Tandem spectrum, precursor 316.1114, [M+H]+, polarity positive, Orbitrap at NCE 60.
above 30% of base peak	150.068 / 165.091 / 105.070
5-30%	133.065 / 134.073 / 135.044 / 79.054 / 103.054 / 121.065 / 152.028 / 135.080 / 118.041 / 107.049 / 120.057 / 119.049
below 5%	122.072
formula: C16H17N3O2S
smiles: COc1ccc(CCNc2ncnc3sccc23)cc1OC
